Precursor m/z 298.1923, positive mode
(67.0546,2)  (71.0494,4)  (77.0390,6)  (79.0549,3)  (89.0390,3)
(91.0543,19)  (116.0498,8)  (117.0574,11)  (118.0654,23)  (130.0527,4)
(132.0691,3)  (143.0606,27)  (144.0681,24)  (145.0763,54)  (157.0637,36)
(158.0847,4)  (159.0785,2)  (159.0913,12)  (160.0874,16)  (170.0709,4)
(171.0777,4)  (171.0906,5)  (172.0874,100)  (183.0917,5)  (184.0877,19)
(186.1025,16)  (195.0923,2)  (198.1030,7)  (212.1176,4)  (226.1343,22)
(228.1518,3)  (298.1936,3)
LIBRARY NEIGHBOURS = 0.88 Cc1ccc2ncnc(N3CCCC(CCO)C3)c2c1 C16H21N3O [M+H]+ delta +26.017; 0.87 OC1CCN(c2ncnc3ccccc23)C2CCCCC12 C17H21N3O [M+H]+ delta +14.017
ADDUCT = [M+H]+
FORMULA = C18H23N3O
FRAGMENTS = 226.1343 C14H16N3+; 172.0874 C10H10N3+; 145.0763 C9H9N2+; 144.0681 C9H8N2+; 143.0606 C9H7N2+
DIAGNOSTIC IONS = 77.0390 = phenyl
SMILES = Cc1ccc2ncnc(N3CCC(C4CCCO4)CC3)c2c1
NAME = 6-methyl-4-[4-(oxolan-2-yl)piperidin-1-yl]quinazoline
INSTRUMENT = Bruker timsTOF Pro 2
COLLISION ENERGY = 60 eV
CCS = 174.5
